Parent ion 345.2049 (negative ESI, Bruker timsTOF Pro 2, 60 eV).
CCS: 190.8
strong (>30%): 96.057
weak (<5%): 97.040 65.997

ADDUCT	[M-H]-
FORMULA	C17H26N6O2
FRAGMENTS	96.057 C4H6N3-
GROUPS	amide; tertiary amine; piperidine
SMILES	Cc1cc(NC(=O)C(C)N2CCCC(Cn3nc(C)nc3C)C2)on1
